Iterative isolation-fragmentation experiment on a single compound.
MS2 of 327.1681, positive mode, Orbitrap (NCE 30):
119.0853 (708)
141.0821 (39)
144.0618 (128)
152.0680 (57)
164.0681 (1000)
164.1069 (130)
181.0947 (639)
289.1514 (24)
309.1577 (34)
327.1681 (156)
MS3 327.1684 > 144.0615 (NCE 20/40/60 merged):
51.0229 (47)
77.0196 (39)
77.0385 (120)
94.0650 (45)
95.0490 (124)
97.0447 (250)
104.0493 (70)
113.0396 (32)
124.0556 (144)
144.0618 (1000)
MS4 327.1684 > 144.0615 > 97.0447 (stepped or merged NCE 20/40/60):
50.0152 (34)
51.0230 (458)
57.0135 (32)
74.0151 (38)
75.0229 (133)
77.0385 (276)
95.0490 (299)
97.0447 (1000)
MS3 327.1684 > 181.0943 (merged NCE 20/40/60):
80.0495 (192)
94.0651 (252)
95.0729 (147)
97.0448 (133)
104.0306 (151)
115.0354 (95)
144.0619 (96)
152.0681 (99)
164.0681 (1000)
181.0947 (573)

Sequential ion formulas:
C17H22F3N2O+ -(C10H14FNO)-> C7H8F2N+ -(CH2FN)-> C6H6F+
C17H22F3N2O+ -(C10H10O)-> C7H12F3N2+
What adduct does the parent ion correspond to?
[M+H]+
Based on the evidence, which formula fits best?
C17H21F3N2O
Proposed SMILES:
CCc1cccc(CC(=O)NCC23CNCC2(C(F)(F)F)C3)c1
What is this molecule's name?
rac-2-(3-ethylphenyl)-N-{[(1R,5S)-5-(trifluoromethyl)-3-azabicyclo[3.1.0]hexan-1-yl]methyl}acetamide
